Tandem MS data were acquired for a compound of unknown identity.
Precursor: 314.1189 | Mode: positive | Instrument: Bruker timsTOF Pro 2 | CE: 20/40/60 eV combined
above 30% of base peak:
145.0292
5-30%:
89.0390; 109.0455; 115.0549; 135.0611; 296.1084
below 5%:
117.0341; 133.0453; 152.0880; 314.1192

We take [M+H]+, so the intact neutral weighs 314.1189 - 1.0073 = 313.1116 Da.
Candidates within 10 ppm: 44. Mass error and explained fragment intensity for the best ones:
C18H16FNO3 +0.6 ppm, 100%
C15H17F2NO4 -3.0 ppm, 100%
C11H13F2N7O2 +5.6 ppm, 100%
Fragment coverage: C18H16FNO3 equals C15H17F2NO4. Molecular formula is C18H16FNO3 (+0.6 ppm, RDBE 11).
Interpreting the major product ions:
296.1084 C18H15FNO2+, loss of water (H2O)
135.0611 C9H8F+, loss of C9H9NO3
133.0453 C9H6F+, loss of C9H11NO3
109.0455 C7H6F+, loss of C11H11NO3; fluorobenzyl
89.0390 C7H5+, loss of C11H12FNO3
For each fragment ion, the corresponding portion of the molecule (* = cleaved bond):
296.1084 *CC(CNC(=O)c1coc2ccccc12)c1ccc(F)cc1
135.0611 *CC(C*)c1ccc(F)cc1
133.0453 *CC(C*)c1ccc(F)cc1
109.0455 *C(*)c1ccc(F)cc1
It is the C18H16FNO3 compound drawn as O=C(NCC(CO)c1ccc(F)cc1)c1coc2ccccc12.
